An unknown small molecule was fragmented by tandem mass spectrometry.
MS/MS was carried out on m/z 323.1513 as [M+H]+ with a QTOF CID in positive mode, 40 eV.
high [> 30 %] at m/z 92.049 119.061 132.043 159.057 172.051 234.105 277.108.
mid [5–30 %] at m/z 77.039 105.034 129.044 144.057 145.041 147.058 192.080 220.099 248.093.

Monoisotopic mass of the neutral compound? 322.1430. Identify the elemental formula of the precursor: C18H19N4O2+. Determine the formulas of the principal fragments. 277.108 C16H13N4O+; 172.051 C9H6N3O+; 144.057 C8H6N3+; 132.043 C8H6NO+; 129.044 C8H5N2+; 105.034 C7H5O+; 92.049 C6H6N+; 77.039 C6H5+. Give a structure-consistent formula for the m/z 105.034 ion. C7H5O+. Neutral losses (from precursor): C2H6O (ethanol) to 277.108. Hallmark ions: 77.039 = phenyl. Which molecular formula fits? C18H18N4O2. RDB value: 12. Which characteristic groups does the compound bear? amide, benzene ring. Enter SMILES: CCOCc1cccc(NC(=O)c2ncn(-c3ccccc3)n2)c1.
